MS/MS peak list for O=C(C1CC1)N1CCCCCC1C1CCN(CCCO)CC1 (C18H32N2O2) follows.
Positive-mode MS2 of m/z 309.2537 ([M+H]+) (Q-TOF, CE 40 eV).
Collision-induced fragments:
peak_mz = 309.254, y = 100, assignment = C18H33N2O2+
peak_mz = 98.097, y = 39, assignment = C6H12N+
peak_mz = 241.228, y = 35, assignment = C14H29N2O+
peak_mz = 166.160, y = 22, assignment = C11H20N+
peak_mz = 291.243, y = 20, assignment = C18H31N2O+
peak_mz = 234.186, y = 15, assignment = C15H24NO+
peak_mz = 265.227, y = 11, assignment = C16H29N2O+
peak_mz = 307.237, y = 11
peak_mz = 69.034, y = 10, assignment = C4H5O+
peak_mz = 263.212, y = 8, assignment = C16H27N2O+
peak_mz = 88.076, y = 6, assignment = C4H10NO+
peak_mz = 154.160, y = 6, assignment = C10H20N+
peak_mz = 223.218, y = 6, assignment = C14H27N2+
peak_mz = 164.144, y = 6, assignment = C11H18N+
peak_mz = 279.243, y = 5, assignment = C17H31N2O+
peak_mz = 137.133, y = 5, assignment = C10H17+
peak_mz = 166.123, y = 4, assignment = C10H16NO+
peak_mz = 96.081, y = 4, assignment = C6H10N+
Ion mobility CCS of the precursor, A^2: 172.7
